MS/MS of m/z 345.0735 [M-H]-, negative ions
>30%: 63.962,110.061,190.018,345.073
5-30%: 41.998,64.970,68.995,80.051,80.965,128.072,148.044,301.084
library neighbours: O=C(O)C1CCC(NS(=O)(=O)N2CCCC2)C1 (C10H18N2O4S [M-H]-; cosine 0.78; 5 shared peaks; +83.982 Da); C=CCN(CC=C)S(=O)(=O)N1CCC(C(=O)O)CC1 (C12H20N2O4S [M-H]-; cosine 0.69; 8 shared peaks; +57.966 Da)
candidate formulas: C11H17F3N2O5S (-0.7 ppm), C8H20FN6O2PS2 (-0.9 ppm), C9H11F5N6O3 (-1.5 ppm), C14H19O8P (-2.8 ppm), C11H24Cl2N4S2 (-3.4 ppm); 55 CHNOPSFCl formulas within 5 ppm
formula: C11H17F3N2O5S
fragments: 190.018 C6H8NO4S-, 148.044 C5H10NO2S-, 110.061 C6H8NO-, 64.970 HO2S-, 63.962 O2S-
smiles: O=C(O)C1CCCN(S(=O)(=O)N2CCC(O)(C(F)(F)F)C2)C1
instrument: Orbitrap ID-X, MSn scans merged into one pseudo-MS2
collision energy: merged NCE 20/30/40/60
